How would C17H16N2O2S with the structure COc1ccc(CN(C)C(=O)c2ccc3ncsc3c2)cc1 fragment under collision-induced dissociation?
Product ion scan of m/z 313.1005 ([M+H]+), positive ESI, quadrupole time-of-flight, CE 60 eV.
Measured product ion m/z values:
Ion m/z	Rel. Int.	ion
77.039	285	C6H5+
78.046	310	C6H6+
91.055	218	C7H7+
106.041	67	C7H6O+
121.065	1000	C8H9O+
134.007	82	C7H4NS+
162.001	29	C8H4NOS+
Ion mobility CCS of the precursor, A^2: 175.8
